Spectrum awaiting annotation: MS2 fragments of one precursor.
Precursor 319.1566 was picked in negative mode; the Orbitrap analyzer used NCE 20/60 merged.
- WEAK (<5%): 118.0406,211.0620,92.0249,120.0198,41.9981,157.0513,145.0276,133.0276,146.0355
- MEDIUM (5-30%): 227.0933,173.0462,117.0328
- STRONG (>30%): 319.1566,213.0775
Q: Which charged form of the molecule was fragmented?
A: [M-H]-
Q: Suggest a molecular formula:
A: C19H20N4O
Q: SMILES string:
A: CC1CN(C(=O)c2cnc3nc[nH]c3c2)CCC1c1ccccc1
Q: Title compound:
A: 1-{3H-imidazo[4,5-b]pyridine-6-carbonyl}-3-methyl-4-phenylpiperidine
